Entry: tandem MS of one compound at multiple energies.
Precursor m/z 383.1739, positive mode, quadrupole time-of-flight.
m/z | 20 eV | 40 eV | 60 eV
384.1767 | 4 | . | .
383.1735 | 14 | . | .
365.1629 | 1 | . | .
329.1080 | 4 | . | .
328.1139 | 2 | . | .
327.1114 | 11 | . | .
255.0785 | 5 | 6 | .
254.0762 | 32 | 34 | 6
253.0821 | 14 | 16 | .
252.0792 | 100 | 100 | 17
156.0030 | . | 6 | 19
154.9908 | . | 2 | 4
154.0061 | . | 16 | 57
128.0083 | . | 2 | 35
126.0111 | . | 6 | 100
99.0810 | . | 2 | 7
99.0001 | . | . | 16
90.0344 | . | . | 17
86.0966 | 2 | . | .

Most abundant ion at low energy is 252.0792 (C13H15ClNO2+); at high energy it is 126.0111 (C6H5ClN+).
Question: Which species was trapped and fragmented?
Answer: [M+H]+
Question: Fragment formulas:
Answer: 327.1114 C15H20ClN2O4+, 252.0792 C13H15ClNO2+, 154.0061 C7H5ClNO+, 126.0111 C6H5ClN+, 90.0344 C6H4N+
Question: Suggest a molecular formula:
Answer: C19H27ClN2O4
Question: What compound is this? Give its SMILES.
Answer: CCC(C)N(CC(=O)O)C(=O)c1cc(NC(=O)CC(C)(C)C)ccc1Cl
Question: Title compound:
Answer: 2-[N-(butan-2-yl)-1-[2-chloro-5-(3,3-dimethylbutanamido)phenyl]formamido]acetic acid
